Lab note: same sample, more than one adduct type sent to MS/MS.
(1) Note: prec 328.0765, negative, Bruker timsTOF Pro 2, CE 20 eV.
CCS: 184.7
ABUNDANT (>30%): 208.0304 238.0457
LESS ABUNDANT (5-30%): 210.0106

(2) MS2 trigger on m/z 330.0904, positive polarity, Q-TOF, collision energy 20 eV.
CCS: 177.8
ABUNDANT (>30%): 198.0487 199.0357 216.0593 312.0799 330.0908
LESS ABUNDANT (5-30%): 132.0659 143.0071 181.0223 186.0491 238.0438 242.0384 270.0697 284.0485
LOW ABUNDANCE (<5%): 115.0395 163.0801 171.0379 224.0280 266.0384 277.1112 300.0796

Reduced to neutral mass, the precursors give 329.0838 from 328.0765 as [M-H]-; 329.0831 from 330.0904 as [M+H]+.
1. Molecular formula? C15H17ClFNO4
2. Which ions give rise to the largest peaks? from the [M-H]- precursor, 238.0457 C12H10ClFNO-
3. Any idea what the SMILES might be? CCOC(=O)CC(=O)NC1CCOC1c1ccc(Cl)c(F)c1
